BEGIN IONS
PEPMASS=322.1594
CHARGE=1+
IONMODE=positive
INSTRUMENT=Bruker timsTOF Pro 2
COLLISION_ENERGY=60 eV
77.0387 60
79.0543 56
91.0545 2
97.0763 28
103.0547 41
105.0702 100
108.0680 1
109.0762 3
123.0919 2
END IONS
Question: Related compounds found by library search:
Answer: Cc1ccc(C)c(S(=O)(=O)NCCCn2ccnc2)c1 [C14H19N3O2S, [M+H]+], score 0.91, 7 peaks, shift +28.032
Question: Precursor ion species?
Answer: [M+H]+
Question: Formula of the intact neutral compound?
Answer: C16H23N3O2S
Question: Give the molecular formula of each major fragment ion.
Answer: 109.0762 C6H9N2+, 105.0702 C8H9+, 103.0547 C8H7+, 97.0763 C5H9N2+, 77.0387 C6H5+
Question: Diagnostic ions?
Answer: 77.0387 = phenyl
Question: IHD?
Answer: 7
Question: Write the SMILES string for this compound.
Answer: Cc1cc(C)n(C(C)CNS(=O)(=O)c2ccc(C)c(C)c2)n1
